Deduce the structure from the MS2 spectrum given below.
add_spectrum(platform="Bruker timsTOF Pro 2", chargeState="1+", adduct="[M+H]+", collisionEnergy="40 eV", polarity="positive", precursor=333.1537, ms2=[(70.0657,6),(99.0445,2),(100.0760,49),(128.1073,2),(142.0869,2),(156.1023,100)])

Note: [M+H]+ assumed; M = 333.1537 - 1.0073 = 332.1464 Da.
Accurate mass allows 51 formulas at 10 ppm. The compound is C14H19F3N4O2 (+1.2 ppm, 6 rings plus double bonds).
Here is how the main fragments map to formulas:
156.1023 C8H14NO2+, loss of C6H6F3N3
100.0760 C5H10NO+, loss of C9H10F3N3O; methylene-morpholinium
70.0657 C4H8N+, loss of C10H12F3N3O2
Assign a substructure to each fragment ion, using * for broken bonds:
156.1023 *CC12COCCN1CCOC2
Record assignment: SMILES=Cc1cc(C(F)(F)F)nc(NCC23COCCN2CCOC3)n1; formula=C14H19F3N4O2
